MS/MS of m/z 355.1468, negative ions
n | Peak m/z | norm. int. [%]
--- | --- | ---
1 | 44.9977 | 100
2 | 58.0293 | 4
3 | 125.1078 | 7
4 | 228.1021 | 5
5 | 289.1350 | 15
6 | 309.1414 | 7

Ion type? [M+HCOO]-
What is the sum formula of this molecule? C16H20F2N2O2
Annotated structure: c1(F)cccc(F)c1C(CC(=O)NC1CCCC1)NC(C)=O
Which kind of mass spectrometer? Orbitrap ID-X
Which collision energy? 15% (normalized)
